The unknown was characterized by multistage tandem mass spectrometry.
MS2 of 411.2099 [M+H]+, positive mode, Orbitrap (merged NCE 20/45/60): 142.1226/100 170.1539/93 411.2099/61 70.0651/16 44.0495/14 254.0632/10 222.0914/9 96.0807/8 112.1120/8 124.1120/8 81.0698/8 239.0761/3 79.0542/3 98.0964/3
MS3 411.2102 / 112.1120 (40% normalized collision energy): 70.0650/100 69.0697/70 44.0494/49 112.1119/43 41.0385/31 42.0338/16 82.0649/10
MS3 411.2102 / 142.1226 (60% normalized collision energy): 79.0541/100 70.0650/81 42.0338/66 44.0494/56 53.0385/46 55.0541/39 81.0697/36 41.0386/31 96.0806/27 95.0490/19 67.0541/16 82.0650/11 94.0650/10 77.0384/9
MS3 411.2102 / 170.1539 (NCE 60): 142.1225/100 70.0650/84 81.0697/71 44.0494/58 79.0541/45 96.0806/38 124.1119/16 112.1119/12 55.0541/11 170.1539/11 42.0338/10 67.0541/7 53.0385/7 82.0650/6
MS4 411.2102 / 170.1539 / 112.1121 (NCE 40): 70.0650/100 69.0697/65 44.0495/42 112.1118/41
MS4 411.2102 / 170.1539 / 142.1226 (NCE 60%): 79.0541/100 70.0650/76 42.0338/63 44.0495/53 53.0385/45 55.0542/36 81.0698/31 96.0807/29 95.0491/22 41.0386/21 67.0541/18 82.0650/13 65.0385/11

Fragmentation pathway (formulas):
C24H31N2O2S+, minus C17H17NO2S gives C7H14N+
C24H31N2O2S+, minus C16H15NOS gives C8H16NO+
C24H31N2O2S+, minus C14H11NOS gives C10H20NO+, minus C3H6O gives C7H14N+
C24H31N2O2S+, minus C14H11NOS gives C10H20NO+, minus C2H4 gives C8H16NO+
FORMULA	C24H30N2O2S
SMILES	C(CN1CCC(CCO)CC1)CN1c2ccccc2Sc2ccc(C(C)=O)cc21
NAME	Piperacetazine
